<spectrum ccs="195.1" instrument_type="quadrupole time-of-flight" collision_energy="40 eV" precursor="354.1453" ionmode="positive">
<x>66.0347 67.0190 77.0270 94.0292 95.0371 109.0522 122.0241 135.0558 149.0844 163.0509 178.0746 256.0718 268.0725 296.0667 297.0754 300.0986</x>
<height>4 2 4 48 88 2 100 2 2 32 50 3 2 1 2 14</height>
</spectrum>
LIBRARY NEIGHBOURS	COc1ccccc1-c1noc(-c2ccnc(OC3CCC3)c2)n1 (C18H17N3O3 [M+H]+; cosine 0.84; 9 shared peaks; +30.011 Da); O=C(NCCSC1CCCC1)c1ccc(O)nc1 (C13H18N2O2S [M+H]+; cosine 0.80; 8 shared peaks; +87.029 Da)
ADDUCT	[M+H]+
FORMULA	C19H19N3O4
FRAGMENTS	178.0746 C9H10N2O2+, 95.0371 C5H5NO+, 94.0292 C5H4NO+
SMILES	COc1ccc(-c2noc(-c3ccnc(OC4CCC4)c3)n2)cc1OC
